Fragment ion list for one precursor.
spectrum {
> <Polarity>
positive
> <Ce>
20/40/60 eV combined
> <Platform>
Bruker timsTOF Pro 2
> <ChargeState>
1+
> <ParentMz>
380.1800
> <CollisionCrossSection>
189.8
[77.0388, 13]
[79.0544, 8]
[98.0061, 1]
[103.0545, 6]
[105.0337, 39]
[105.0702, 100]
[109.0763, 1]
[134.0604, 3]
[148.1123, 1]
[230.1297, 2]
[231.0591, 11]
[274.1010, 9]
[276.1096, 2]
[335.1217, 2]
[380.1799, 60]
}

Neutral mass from [M+H]+: 380.1800 - 1.0073 = 379.1727 Da.
Of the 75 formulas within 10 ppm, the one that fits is C22H25N3OS (+2.3 ppm, RDBE 12).
Fragment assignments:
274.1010 C14H16N3OS+, loss of C8H10
231.0591 C12H11N2OS+, loss of C10H15N
134.0604 C8H8NO+, loss of C14H18N2S
105.0702 C8H9+, loss of C14H17N3OS
105.0337 C7H5O+, loss of C15H21N3S; benzoyl
103.0545 C8H7+, loss of C14H19N3OS
79.0544 C6H7+, loss of C16H19N3OS
77.0388 C6H5+, loss of C16H21N3OS; phenyl
The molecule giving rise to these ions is CCN(Cc1csc(CNC(=O)c2ccccc2)n1)Cc1ccccc1C (C22H25N3OS).
